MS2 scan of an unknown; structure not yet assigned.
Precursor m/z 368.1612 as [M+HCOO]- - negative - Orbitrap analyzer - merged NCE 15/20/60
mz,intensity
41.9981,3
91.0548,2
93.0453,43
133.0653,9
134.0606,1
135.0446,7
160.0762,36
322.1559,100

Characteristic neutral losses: CH2O2 (formic acid from the adduct) to 322.1559. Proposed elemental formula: C19H21N3O2. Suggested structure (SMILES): Cc1ccc(C(=O)N2CCCC(C(=O)Nc3ccncc3)C2)cc1.
